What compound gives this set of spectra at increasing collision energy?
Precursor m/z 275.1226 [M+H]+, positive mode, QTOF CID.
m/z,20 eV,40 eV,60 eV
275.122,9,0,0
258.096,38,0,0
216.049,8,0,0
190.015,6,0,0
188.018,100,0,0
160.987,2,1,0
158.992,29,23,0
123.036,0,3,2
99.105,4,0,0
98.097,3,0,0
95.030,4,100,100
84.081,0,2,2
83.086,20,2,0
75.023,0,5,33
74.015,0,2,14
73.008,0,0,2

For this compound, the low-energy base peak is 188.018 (C7H7FNO2S+) and the high-energy base peak is 95.030 (C6H4F+).
Q: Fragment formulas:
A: 258.096 C12H17FNO2S+; 188.018 C7H7FNO2S+; 158.992 C6H4FO2S+; 95.030 C6H4F+; 83.086 C6H11+; 75.023 C6H3+; 74.015 C6H2+
Q: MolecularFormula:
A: C12H19FN2O2S
Q: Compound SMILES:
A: CCC(N)(CC)CNS(=O)(=O)c1cccc(F)c1
